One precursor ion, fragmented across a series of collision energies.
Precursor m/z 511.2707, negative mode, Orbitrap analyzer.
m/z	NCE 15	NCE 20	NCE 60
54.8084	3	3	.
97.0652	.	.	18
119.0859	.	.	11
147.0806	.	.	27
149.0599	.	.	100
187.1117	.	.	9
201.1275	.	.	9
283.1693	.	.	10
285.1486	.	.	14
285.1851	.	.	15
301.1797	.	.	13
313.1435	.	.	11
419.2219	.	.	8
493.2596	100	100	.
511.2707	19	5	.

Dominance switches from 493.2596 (C30H37O6-) to 149.0599 (C9H9O2-) across the collision energy range.
Which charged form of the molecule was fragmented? [M-H]-
Main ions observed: 493.2596 C30H37O6-; 313.1435 C19H21O4-; 301.1797 C19H25O3-; 285.1851 C19H25O2-; 285.1486 C18H21O3-; 283.1693 C19H23O2-; 149.0599 C9H9O2-; 147.0806 C10H11O-
Which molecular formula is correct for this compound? C30H40O7
Chemical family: Prenol lipids
What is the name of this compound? Ganoderenic Acid D
Connectivity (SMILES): CC(=CC(=O)CC(C)C(=O)O)C1CC(=O)C2(C)C3=C(C(=O)CC12C)C1(C)CCC(=O)C(C)(C)C1CC3O
What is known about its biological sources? Ganoderma lucidum, Ganoderma applanatum, Polyporus lipsiensis
